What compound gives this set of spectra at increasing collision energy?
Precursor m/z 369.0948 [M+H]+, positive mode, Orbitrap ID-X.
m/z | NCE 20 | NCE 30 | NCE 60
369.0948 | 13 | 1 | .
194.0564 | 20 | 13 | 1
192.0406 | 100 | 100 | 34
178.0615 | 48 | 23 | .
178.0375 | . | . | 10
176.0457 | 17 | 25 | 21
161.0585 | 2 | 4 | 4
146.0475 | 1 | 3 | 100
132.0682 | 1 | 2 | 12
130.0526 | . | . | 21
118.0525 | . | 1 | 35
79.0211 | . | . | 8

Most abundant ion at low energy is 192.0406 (C8H6N3O3+); at high energy it is 146.0475 (C8H6N2O+).
Q: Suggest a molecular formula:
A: C16H12N6O5
Q: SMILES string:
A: O=[N+]([O-])c1ccc2nc(COCc3nc4ccc([N+](=O)[O-])cc4[nH]3)[nH]c2c1
